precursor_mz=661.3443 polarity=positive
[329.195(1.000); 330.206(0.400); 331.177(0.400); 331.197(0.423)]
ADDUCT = [2M+H]+
FORMULA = C17H22N4O3
FRAGMENTS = 331.177 C17H23N4O3+
INSTRUMENT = Bruker timsTOF Pro 2
COLLISION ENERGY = 20 eV
CCS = 260.0
